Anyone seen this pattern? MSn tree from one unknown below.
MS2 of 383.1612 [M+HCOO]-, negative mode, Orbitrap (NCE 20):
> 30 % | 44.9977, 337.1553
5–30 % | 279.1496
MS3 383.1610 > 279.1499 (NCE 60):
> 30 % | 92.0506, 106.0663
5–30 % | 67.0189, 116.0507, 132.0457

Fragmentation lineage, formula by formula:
C21H23N2O5- -(C3H4O4)-> C18H19N2O-
Formula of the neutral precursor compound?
C20H22N2O3
Which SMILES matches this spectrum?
Cc1ccccc1OCC(=O)NCC1CC(=O)N(c2ccccc2)C1
